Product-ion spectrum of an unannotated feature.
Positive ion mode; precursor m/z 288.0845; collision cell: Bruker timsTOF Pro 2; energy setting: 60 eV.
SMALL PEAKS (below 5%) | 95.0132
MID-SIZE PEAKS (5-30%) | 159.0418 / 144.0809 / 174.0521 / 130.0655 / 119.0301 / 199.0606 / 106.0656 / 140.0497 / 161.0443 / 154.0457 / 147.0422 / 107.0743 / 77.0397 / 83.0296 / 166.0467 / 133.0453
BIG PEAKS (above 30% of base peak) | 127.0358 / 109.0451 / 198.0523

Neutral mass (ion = [M+H]+): 288.0845 - 1.0073 = 287.0772 Da.
Formula: C13H12F3NO3, +1.0 ppm, RDBE 7 (one of 39 candidates at 10 ppm).
Sub-formulas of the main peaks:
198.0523 C10H7F3N+, loss of C3H6O3
174.0521 C8H7F3N+, loss of C5H6O3
159.0418 C8H6F3+, loss of C5H7NO3
144.0809 C10H10N+, loss of C3H3F3O3
127.0358 C7H5F2+, loss of C6H8FNO3
Identified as Cc1ccc(NC(=O)C2CC2C(=O)O)cc1C(F)(F)F (molecular formula C13H12F3NO3).
